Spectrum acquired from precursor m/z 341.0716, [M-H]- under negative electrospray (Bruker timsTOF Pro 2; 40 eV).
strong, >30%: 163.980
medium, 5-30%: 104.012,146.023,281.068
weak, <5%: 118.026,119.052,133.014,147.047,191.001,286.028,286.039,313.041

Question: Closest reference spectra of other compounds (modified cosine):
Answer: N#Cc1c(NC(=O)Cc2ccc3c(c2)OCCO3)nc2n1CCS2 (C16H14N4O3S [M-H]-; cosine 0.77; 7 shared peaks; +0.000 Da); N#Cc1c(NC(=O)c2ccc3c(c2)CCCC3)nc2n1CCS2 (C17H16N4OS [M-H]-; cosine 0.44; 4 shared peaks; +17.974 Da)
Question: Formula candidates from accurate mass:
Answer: C9H19F4N2O3PS (-0.4 ppm), C16H14N4O3S (+0.6 ppm), C10H17Cl2FN6O2 (+4.3 ppm), C13H13ClF2N6O (-5.5 ppm), C10H14ClF3N6O2 (-8.8 ppm); 102 CHNOPSFCl formulas within 10 ppm
Question: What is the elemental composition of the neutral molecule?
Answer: C16H14N4O3S
Question: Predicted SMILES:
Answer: CC(C(=O)Nc1nc2n(c1C#N)CCS2)c1ccc2c(c1)OCO2
